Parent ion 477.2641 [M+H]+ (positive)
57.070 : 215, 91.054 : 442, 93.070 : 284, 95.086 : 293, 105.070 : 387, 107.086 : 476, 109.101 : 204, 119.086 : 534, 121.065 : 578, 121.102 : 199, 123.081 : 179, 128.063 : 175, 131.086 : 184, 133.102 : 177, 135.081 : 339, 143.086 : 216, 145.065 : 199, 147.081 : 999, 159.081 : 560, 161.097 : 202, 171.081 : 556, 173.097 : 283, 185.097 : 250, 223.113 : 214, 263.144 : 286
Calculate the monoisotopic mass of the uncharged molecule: 476.2574. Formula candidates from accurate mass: C27H37FO6 (-1.2 ppm), C16H42ClN8O2PS (-2.0 ppm), C20H34F2N6O5 (+2.0 ppm), C25H45ClO2S2 (+3.9 ppm); 81 CHNOPSFCl formulas within 5 ppm. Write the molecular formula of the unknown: C27H37FO6. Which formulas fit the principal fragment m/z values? 147.081 C10H11O+, 135.081 C9H11O+, 121.065 C8H9O+, 119.086 C9H11+, 107.086 C8H11+, 105.070 C8H9+, 95.086 C7H11+, 91.054 C7H7+. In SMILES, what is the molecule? FC12C(O)CC3(C)C(CC(C)C3(OC(=O)CCCC)C(=O)CO)C1CCC1=CC(=O)C=CC12C. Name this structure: Betamethasone valerate. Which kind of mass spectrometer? Orbitrap ID-X. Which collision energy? NCE 60.
